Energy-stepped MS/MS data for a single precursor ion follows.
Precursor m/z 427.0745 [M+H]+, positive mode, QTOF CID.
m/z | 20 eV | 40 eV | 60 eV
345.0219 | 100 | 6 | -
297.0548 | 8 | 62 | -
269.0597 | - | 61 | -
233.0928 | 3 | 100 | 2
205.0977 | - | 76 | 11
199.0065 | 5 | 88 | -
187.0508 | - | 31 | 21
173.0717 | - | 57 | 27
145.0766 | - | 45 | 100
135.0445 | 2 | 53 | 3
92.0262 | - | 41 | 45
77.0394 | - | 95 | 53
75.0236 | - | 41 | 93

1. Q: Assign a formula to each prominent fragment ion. 345.0219 C12H13N2O6S2+; 269.0597 C11H13N2O4S+; 199.0065 C8H7O4S+; 135.0445 C8H7O2+; 77.0394 C6H5+
2. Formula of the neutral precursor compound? C16H18N4O6S2
3. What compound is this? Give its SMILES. COc1cc(OC)c(S(=O)(=O)n2ccc(C)n2)cc1S(=O)(=O)n1ccc(C)n1
